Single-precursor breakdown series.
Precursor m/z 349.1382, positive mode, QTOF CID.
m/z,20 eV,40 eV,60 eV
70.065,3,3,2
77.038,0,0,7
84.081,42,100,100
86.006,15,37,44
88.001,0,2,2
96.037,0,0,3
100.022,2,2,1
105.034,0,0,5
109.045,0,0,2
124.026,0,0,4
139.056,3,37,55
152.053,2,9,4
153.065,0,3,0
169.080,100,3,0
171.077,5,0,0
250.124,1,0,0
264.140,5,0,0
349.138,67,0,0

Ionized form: [M+H]+
Annotate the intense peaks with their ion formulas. 139.056 C8H8FO+, 86.006 C3H4NS+, 84.081 C5H10N+
Predicted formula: C18H21FN2O2S
What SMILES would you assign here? COc1ccc(CCC(=O)N2CCCCC2c2nccs2)cc1F
